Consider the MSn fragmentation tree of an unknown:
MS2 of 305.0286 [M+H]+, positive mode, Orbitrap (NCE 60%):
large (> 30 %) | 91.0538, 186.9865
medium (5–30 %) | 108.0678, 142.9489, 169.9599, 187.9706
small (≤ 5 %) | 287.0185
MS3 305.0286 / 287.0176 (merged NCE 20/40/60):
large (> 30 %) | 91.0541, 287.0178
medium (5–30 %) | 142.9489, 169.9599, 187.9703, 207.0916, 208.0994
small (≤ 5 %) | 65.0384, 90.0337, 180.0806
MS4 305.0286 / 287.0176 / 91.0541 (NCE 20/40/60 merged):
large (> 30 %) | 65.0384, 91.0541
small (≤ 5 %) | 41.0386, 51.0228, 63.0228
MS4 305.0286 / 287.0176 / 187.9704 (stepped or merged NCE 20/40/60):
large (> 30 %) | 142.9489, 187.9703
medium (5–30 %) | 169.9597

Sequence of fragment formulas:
C14H14BrN2O+, minus H2O gives C14H12BrN2+, minus C7H5BrN2 gives C7H7+
Formula	C14H13BrN2O
Smiles	Cc1nc(NC(=O)Cc2ccccc2)ccc1Br
Name	N-(5-bromo-6-methylpyridin-2-yl)-2-phenylacetamide
